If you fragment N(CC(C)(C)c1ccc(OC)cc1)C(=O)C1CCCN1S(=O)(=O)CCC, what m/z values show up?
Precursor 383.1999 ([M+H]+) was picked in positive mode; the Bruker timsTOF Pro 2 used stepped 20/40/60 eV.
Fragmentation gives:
strong (>30%): 176.075 121.066 163.113 70.065 383.200 275.143
medium (5-30%): 221.096 91.055 135.081 178.071
